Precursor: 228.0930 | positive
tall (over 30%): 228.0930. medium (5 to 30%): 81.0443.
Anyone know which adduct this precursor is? [M+H]+. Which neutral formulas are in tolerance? C6H18N3O2PS (0.0 ppm), C13H10FN3 (-0.7 ppm), C7H18ClN3OS (-0.8 ppm), C5H14FN5O2S (+2.2 ppm). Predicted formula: C13H10FN3. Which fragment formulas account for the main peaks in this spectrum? 81.0443 C4H5N2+. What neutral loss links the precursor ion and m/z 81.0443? C9H6FN. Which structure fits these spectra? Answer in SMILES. N#Cc1ccc(C2CCc3cncn32)c(F)c1. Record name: osilodrostat. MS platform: Orbitrap ID-X. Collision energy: NCE 15.
